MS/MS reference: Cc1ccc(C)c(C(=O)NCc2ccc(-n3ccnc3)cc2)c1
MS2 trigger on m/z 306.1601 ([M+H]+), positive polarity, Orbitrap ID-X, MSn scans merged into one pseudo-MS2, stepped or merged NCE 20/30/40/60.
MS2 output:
peak 51.023 9
peak 77.038 15 C6H5+
peak 79.054 9 C6H7+
peak 89.038 32 C7H5+
peak 90.046 22 C7H6+
peak 95.049 12
peak 103.054 27 C8H7+
peak 105.070 41 C8H9+
peak 116.049 9 C8H6N+
peak 130.065 53 C9H8N+
peak 131.073 11 C9H9N+
peak 156.068 8 C10H8N2+
peak 157.076 97 C10H9N2+
peak 158.084 100 C10H10N2+
peak 185.071 5 C11H9N2O+
peak 306.160 14 C19H20N3O+
